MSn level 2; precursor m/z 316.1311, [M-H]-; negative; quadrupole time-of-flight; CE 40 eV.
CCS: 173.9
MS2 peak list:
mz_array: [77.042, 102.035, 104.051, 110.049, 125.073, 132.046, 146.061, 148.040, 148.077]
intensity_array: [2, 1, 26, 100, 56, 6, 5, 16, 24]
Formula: C16H19N3O4
Smiles: c1(C)nn(C)c(C)c1OCC(=O)NCc1cccc(C(=O)O)c1
